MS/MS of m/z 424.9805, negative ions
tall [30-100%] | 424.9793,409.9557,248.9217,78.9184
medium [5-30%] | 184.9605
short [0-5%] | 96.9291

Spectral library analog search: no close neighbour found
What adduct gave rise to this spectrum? [M-H]-
Molecule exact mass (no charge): 425.9885
What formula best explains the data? C16H15BrN2O5S
Assigned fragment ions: 409.9557 C15H11BrN2O5S-, 248.9217 C7H6BrO3S-, 184.9605 C7H6BrO-, 78.9184 Br-
Any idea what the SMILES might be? COc1cc2onc(C)c2cc1NS(=O)(=O)c1cc(Br)ccc1OC
Which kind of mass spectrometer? Orbitrap ID-X
CE: stepped or merged NCE 20/30/60
